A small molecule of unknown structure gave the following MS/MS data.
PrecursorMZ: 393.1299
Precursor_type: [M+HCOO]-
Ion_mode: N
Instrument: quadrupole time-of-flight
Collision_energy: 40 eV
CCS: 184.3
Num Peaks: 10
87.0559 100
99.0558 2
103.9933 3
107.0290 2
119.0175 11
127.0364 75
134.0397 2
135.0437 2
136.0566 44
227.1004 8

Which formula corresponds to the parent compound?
C15H22F2N2O3S
Which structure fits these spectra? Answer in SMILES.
CCN(C(=O)NCCc1cccc(F)c1F)C(C)CS(C)(=O)=O
